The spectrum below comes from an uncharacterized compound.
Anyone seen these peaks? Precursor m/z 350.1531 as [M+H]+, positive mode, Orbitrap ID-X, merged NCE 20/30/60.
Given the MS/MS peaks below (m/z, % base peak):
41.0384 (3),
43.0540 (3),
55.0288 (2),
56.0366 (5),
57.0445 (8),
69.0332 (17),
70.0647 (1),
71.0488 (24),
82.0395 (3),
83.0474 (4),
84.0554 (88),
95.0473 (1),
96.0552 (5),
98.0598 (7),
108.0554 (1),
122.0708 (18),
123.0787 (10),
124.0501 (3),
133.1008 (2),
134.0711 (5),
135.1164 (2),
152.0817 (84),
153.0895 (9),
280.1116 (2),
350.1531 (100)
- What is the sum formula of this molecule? C17H23N3O3S
- SMILES: Cc1cc(C)c(C)c(S(=O)(=O)Nc2cnn(C3CCOC3)c2)c1C
